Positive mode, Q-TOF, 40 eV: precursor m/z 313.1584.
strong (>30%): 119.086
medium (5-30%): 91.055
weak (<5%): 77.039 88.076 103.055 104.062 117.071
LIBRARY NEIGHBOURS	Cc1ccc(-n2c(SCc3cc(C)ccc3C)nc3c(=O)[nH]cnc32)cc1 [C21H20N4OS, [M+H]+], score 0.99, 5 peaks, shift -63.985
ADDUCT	[M+H]+
FORMULA	C15H24N2O3S
DIAGNOSTIC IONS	91.055 = benzyl/tropylium
NAME	[(3,5-dimethylphenyl)methyl][2-(morpholine-4-sulfonyl)ethyl]amine
SMILES	Cc1cc(C)cc(CNCCS(=O)(=O)N2CCOCC2)c1
